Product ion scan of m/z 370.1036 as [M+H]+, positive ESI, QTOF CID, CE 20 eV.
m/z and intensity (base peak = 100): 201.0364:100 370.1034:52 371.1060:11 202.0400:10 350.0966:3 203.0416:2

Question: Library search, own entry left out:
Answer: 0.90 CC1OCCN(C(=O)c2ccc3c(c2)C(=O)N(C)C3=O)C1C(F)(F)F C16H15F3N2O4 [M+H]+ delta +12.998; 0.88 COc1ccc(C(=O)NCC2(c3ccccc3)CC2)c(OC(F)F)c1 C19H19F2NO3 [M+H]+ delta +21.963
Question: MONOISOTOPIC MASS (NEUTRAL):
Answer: 369.0959
Question: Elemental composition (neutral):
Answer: C16H17F2N3O3S
Question: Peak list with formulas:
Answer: 350.0966 C16H17FN3O3S+
Question: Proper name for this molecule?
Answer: 1-[3-(difluoromethoxy)-4-methoxybenzoyl]-4-(1,3-thiazol-2-yl)piperazine
Question: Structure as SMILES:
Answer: COc1ccc(C(=O)N2CCN(c3nccs3)CC2)cc1OC(F)F
